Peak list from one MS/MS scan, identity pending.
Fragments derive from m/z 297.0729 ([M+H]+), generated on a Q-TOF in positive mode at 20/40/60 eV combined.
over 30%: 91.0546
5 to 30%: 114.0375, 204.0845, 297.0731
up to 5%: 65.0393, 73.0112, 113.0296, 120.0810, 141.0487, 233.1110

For [M+H]+ the neutral molecule weighs 297.0729 - 1.0073 = 296.0656.
59 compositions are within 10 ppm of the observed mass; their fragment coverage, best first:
C13H16N2O2S2 +1.0 ppm, 98%
C10H15ClF2N4S -6.0 ppm, 94%
C11H10F2N6S +0.2 ppm, 90%
C8H17ClN6S2 +3.9 ppm, 90%
C13H16N2O2S2 was retained as the molecular formula: +1.0 ppm, RDBE 7, best fragment agreement.
Explained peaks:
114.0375 C5H8NS+, loss of C8H9NO2S
91.0546 C7H7+, loss of C6H10N2O2S2; benzyl/tropylium
These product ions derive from Cc1cnc(CCNS(=O)(=O)Cc2ccccc2)s1, molecular formula C13H16N2O2S2.
